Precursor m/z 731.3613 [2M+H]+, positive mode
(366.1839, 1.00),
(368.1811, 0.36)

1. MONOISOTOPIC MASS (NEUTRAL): 365.1758
2. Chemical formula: C20H28ClNO3
3. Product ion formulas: 366.1839 C20H29ClNO3+
4. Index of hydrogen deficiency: 7
5. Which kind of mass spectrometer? Bruker timsTOF Pro 2
6. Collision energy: 20 eV
7. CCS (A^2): 271.5
